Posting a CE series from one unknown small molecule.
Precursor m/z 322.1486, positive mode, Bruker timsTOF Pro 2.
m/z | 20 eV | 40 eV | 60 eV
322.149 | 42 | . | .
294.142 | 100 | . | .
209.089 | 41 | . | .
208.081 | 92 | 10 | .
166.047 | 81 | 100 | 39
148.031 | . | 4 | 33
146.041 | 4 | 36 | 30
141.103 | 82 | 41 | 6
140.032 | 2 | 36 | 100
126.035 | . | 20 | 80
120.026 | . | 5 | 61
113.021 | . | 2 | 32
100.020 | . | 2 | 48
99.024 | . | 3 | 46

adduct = [M+H]+
formula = C15H17F2N5O
smiles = CC(=O)N1CCN(Cc2cn(-c3c(F)cccc3F)nn2)CC1
